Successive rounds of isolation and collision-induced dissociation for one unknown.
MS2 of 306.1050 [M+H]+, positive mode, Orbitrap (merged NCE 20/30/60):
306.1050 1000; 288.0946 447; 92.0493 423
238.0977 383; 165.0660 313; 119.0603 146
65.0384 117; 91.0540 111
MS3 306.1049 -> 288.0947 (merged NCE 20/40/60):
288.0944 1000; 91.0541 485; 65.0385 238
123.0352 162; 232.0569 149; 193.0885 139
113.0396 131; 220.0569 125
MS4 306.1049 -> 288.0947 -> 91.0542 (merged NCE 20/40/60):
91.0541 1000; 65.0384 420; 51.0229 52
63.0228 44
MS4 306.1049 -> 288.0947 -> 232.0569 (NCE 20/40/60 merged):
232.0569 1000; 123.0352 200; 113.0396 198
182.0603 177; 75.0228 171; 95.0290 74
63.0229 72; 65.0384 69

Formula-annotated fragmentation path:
C15H14F2N3O2+ -(H2O)-> C15H12F2N3O+ -(C2H4N2)-> C13H8F2NO+
Formula: C15H13F2N3O2
Smiles: O=C(Nc1ccc(OC(F)F)cc1)c1cc2c(nn1)CCC2
